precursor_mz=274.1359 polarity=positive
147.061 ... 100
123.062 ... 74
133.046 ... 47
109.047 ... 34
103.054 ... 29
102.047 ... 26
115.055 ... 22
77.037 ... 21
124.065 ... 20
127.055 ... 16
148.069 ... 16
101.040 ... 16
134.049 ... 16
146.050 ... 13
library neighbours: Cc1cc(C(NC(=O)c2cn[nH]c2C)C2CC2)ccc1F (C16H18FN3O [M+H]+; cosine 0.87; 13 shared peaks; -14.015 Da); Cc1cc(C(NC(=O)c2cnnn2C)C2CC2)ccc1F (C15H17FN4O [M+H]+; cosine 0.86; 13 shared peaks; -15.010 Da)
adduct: [M+H]+
candidate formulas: C7H18ClF2N7 (+2.2 ppm), C15H16FN3O (+3.2 ppm), C15H19N3S (-4.9 ppm); 16 CHNOPSFCl formulas within 10 ppm
formula: C15H16FN3O
precursor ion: C15H17FN3O+
fragments: 147.061 C10H8F+, 133.046 C9H6F+, 123.062 C8H8F+, 109.047 C7H6F+, 103.054 C8H7+
smiles: Cc1cc(C(NC(=O)c2cn[nH]c2)C2CC2)ccc1F
instrument: Bruker timsTOF Pro 2
collision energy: 60 eV
ccs: 240.3
